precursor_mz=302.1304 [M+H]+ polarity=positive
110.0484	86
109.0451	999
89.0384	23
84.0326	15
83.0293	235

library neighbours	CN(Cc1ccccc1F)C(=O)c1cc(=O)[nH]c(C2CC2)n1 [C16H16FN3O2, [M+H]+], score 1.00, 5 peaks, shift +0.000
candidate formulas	C16H16FN3O2 (+1.6 ppm), C14H21FNO3P (-3.9 ppm), C9H13F2N9O (+6.7 ppm), C11H25ClNO4P (+7.1 ppm), C9H21F2N5S2 (+8.2 ppm); 33 CHNOPSFCl formulas within 10 ppm
formula	C16H16FN3O2
fragments	109.0451 C7H6F+
groups	urea, benzene ring, aryl fluoride, alkyne
smiles	C#CCN(Cc1ccc(F)cc1)C(=O)NCc1cc(C)on1
instrument	Bruker timsTOF Pro 2
collision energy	60 eV
ccs	168.1
